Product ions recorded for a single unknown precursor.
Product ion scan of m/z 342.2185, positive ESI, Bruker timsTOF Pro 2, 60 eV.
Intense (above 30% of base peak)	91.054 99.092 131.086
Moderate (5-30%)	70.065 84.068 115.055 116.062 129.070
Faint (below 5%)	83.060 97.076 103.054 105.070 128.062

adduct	[M+H]+
formula	C20H27N3O2
smiles	O=C(CN1CCN(C(=O)Cc2ccc3c(c2)CCC3)CC1)NC1CC1
